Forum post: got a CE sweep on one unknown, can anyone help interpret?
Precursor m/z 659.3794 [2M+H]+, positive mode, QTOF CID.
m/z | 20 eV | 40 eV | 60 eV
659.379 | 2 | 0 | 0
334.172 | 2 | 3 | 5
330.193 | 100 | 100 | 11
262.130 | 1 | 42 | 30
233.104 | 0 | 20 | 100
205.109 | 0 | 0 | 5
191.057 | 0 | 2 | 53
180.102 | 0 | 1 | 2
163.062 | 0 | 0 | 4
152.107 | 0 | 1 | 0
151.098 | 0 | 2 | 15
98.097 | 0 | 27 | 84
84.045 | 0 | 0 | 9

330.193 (C17H24N5O2+) dominates at low energy and 233.104 (C11H13N4O2+) at high energy.
- Peak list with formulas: 330.193 C17H24N5O2+; 262.130 C12H16N5O2+; 233.104 C11H13N4O2+; 191.057 C8H7N4O2+; 151.098 C7H11N4+; 98.097 C6H12N+
- Predicted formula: C17H23N5O2
- Inferred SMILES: CC(C)n1cc(C#N)c(NC(=O)C2CC(=O)N(C3CCCC3)C2)n1
- What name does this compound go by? N-[4-cyano-1-(propan-2-yl)-1H-pyrazol-3-yl]-1-cyclopentyl-5-oxopyrrolidine-3-carboxamide
